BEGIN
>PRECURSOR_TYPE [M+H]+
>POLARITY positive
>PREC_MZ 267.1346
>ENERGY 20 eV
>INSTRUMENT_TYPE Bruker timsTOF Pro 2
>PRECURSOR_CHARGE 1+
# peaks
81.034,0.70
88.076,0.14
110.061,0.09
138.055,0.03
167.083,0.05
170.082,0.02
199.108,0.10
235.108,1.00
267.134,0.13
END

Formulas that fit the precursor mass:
C13H18N2O4 (+2.5 ppm), C14H14N6 (-2.5 ppm), C11H20F2N2OS (+3.3 ppm), C13H19ClN4 (-9.4 ppm); 17 CHNOPSFCl formulas within 10 ppm
Write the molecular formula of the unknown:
C13H18N2O4
Exercise: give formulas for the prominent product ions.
235.108 C12H15N2O3+, 88.076 C4H10NO+, 81.034 C5H5O+
Ring/double-bond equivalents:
6
SMILES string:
C1(=O)CC(C(=O)NCc2ccco2)CN1CCOC
